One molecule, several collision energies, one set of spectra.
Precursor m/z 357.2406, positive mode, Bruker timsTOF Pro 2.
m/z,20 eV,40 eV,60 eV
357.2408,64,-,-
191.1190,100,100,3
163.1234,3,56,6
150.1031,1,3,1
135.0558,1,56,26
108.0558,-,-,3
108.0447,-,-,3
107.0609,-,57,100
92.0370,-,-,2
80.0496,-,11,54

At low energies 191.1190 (C11H15N2O+) dominates the spectrum; 107.0609 (C6H7N2+) does so at high energies.
{"adduct": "[M+H]+", "fragments": "191.1190 C11H15N2O+; 163.1234 C10H15N2+; 135.0558 C7H7N2O+; 107.0609 C6H7N2+; 80.0496 C5H6N+", "formula": "C19H28N6O", "smiles": "CC(C)Cn1ncc(C(=O)NC2CCN(c3cnn(C)c3)C2)c1C1CC1", "name": "5-cyclopropyl-N-[1-(1-methyl-1H-pyrazol-4-yl)pyrrolidin-3-yl]-1-(2-methylpropyl)-1H-pyrazole-4-carboxamide"}
